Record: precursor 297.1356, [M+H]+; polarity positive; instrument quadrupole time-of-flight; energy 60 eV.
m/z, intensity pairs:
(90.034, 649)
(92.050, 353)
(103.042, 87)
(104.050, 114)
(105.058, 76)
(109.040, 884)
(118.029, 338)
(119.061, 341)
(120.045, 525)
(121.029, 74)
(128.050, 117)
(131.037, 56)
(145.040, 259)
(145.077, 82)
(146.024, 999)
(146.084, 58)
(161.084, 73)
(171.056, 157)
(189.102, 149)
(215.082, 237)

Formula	C16H16N4O2
Smiles	Cc1cc(C(=O)Nc2ccc(-c3nc(C)c(C)o3)cc2)[nH]n1
